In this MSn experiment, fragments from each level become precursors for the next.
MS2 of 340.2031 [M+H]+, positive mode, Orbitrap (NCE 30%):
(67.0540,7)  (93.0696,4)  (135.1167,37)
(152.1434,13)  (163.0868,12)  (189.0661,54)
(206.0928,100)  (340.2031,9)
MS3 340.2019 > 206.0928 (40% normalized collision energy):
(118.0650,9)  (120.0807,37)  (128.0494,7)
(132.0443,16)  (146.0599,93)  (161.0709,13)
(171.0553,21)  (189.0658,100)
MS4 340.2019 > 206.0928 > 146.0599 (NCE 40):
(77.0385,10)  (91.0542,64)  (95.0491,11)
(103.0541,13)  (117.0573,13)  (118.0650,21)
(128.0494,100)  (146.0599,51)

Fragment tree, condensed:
C20H26N3O2+ -(C10H14)-> C10H12N3O2+ -(CH4N2O)-> C9H8NO+
1. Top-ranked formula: C20H25N3O2
2. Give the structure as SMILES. O=C(Nc1ccc2c(c1)C(=O)NCC2)NC1CC2CC1C1CCCC21
